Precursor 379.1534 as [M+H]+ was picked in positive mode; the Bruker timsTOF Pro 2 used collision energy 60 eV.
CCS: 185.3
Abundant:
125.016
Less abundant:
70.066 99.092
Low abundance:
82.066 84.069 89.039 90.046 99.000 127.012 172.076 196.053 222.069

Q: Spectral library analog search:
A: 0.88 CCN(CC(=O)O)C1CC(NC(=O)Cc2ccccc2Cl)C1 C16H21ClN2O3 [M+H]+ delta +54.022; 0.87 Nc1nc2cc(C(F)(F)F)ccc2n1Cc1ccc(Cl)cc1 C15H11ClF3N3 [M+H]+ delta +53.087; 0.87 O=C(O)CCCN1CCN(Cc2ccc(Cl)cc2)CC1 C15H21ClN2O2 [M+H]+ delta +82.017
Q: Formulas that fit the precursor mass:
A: C18H23ClN4O3 (+0.7 ppm), C13H26ClF3N4OS (-1.8 ppm), C22H23N2O2P (-9.5 ppm); 118 CHNOPSFCl formulas within 10 ppm
Q: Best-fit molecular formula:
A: C18H23ClN4O3
Q: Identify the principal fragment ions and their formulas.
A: 125.016 C7H6Cl+, 99.092 C5H11N2+, 89.039 C7H5+, 84.069 C4H8N2+, 70.066 C4H8N+
Q: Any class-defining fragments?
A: 125.016 = chlorobenzyl
Q: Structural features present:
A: amide, methoxy, tertiary amine, benzene ring, piperazine, aryl chloride
Q: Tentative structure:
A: COC(C)c1noc(CN2CCN(C(=O)Cc3ccccc3Cl)CC2)n1
